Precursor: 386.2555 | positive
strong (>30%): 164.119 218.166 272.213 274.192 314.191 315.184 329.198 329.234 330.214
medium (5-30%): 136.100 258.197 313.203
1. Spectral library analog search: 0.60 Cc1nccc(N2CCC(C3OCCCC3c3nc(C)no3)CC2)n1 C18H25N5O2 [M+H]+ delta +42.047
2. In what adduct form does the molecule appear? [M+H]+
3. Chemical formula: C21H31N5O2
4. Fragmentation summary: 329.198 C18H25N4O2+, 315.184 C17H23N4O2+, 274.192 C16H24N3O+, 272.213 C17H26N3+, 258.197 C16H24N3+, 218.166 C13H20N3+, 164.119 C9H14N3+, 136.100 C8H12N2+
5. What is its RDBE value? 9
6. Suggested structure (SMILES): Cc1noc(C2CCCOC2C2CCN(c3ccnc(C(C)(C)C)n3)CC2)n1
7. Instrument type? Bruker timsTOF Pro 2
8. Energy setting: 60 eV
9. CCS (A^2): 201.4
